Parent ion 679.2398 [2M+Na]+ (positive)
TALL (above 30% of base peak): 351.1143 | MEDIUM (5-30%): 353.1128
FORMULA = C18H20N2O2S
PRECURSOR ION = C36H40N4NaO4S2+
INSTRUMENT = Bruker timsTOF Pro 2
COLLISION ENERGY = stepped 20/40/60 eV
CCS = 256.5
